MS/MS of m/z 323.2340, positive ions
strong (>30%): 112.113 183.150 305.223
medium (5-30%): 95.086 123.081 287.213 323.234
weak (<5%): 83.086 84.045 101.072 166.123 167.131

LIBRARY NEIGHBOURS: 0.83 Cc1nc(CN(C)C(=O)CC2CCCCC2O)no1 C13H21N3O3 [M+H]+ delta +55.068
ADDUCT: [M+H]+
CANDIDATE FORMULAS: C11H30N8OS (+1.2 ppm), C18H30N2O3 (+3.4 ppm), C15H34N2O3S (-7.1 ppm), C13H28F2N6O (-7.9 ppm), C18H33ClF2 (+8.8 ppm); 15 CHNOPSFCl formulas within 10 ppm
FORMULA: C18H30N2O3
FRAGMENTS: 305.223 C18H29N2O2+; 183.150 C10H19N2O+; 112.113 C7H14N+
RDBE: 5
SMILES: O=C(CC1(O)CCCCC1)NC1CCN(C2CCCCC2)C1=O
INSTRUMENT: Bruker timsTOF Pro 2
COLLISION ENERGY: 20/40/60 eV combined
